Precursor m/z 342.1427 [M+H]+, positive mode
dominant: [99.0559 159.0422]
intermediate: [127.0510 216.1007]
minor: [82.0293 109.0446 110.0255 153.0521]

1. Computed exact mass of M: 341.1351
2. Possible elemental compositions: C16H18F3N3O2 (+0.9 ppm), C13H25ClFN3O2S (+4.2 ppm), C10H23N5O6S (-4.3 ppm); 57 CHNOPSFCl formulas within 10 ppm
3. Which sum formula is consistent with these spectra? C16H18F3N3O2
4. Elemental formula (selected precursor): C16H19F3N3O2+
5. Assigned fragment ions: 159.0422 C8H6F3+, 127.0510 C5H7N2O2+, 99.0559 C4H7N2O+
6. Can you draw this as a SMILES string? c1(CN(C(=O)C2(NC(N)=O)CC2)C2CC2)ccc(C(F)(F)F)cc1
7. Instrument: Bruker timsTOF Pro 2
8. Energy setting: 40 eV
9. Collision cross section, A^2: 248.9
